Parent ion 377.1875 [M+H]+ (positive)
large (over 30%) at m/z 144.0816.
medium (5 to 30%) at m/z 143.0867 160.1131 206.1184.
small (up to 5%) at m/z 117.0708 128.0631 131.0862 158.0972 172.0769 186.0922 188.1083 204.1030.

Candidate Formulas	C23H24N2O3 (+4.1 ppm), C12H24N8O6 (-4.4 ppm), C10H24ClF3N10 (-6.3 ppm), C13H30FN2O7P (+7.3 ppm), C17H26F6O2 (-9.2 ppm); 80 CHNOPSFCl formulas within 10 ppm
Formula	C23H24N2O3
Fragments	206.1184 C12H16NO2+, 160.1131 C11H14N+, 144.0816 C10H10N+
Smiles	Cc1cccc2[nH]cc(CC(=O)N3CCC(C(=O)O)(c4ccccc4)CC3)c12
Instrument	Bruker timsTOF Pro 2
Collision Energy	40 eV
Ccs	194.0
